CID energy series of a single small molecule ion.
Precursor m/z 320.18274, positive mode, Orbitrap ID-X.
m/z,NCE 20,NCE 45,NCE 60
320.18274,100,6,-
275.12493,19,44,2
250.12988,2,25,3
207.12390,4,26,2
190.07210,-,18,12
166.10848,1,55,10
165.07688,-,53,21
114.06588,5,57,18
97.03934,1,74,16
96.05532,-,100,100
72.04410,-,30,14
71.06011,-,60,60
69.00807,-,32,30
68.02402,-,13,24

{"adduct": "[M+H]+", "fragments": "275.12493 C12H15N6O2+, 166.10848 C7H12N5+, 165.07688 C7H9N4O+, 97.03934 C4H5N2O+", "formula": "C14H21N7O2", "smiles": "C(C)COc1ccc(Oc2nc(NCC)nc(N(C)C)n2)nn1"}
